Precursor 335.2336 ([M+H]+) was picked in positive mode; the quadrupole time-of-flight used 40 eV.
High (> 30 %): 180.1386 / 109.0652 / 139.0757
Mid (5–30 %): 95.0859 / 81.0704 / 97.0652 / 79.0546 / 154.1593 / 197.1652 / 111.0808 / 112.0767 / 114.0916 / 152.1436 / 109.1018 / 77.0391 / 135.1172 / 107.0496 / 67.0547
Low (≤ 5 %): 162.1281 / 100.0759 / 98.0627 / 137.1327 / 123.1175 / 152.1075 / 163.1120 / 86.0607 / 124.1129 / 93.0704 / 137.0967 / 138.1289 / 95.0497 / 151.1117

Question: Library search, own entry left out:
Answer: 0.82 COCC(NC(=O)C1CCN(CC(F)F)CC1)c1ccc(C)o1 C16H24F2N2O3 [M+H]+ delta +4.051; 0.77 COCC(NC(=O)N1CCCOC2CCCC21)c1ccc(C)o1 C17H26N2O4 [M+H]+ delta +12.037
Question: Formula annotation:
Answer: C19H30N2O3
Question: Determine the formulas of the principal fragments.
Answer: 180.1386 C11H18NO+, 139.0757 C8H11O2+, 109.0652 C7H9O+, 95.0859 C7H11+, 81.0704 C6H9+
Question: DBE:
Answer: 6
Question: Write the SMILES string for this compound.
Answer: C1CC(C2CCCC2)CCN1C(=O)NC(COC)c1ccc(C)o1
